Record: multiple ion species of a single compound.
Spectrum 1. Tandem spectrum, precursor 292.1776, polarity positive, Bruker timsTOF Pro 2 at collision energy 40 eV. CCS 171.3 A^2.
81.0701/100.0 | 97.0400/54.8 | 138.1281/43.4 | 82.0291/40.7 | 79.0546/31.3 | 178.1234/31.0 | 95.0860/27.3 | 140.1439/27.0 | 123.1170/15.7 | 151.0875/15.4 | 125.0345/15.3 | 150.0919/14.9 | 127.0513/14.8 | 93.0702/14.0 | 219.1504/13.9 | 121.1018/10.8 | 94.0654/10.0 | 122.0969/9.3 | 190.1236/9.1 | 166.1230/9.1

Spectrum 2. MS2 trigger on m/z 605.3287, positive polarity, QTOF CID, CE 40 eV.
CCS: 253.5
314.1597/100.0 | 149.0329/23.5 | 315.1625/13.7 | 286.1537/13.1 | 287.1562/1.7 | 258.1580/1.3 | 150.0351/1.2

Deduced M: 291.1703 from 292.1776 as [M+H]+; 291.1697 from 605.3287 as [2M+Na]+.
Give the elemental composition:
C14H21N5O2
Which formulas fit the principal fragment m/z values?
from the [M+H]+ precursor, 138.1281 C9H16N+, 95.0860 C7H11+, 82.0291 C4H4NO+, 81.0701 C6H9+, 79.0546 C6H7+
Translate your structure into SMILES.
NC(=O)Cn1cc(C(=O)N2CCCC2C2CCCC2)nn1
